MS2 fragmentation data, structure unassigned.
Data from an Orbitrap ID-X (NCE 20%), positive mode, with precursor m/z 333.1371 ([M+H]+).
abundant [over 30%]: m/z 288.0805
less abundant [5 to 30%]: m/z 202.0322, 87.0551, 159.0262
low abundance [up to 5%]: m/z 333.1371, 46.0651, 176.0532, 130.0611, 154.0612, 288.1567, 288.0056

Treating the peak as [M+H]+ leaves a neutral of 333.1371 - 1.0073 = 332.1298 Da.
Mass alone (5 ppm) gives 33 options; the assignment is C16H20N4O2S, error -2.6 ppm, RDBE 9.
Taking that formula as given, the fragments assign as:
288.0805 C14H14N3O2S+, loss of dimethylamine or ethylamine (C2H7N)
202.0322 C11H8NOS+, loss of C5H13N3O
159.0262 C10H7S+, loss of C6H14N4O2
87.0551 C3H7N2O+, loss of C13H14N2OS
Assign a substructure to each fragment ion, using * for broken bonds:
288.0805 *C(CNC(=O)N1CCNC1=O)c1csc2ccccc12
202.0322 *C(=O)NCC(*)c1csc2ccccc12
159.0262 *CC(*)c1csc2ccccc12
87.0551 *N1CCNC1=O
The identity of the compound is CN(C)C(CNC(=O)N1CCNC1=O)c1csc2ccccc12, formula C16H20N4O2S.
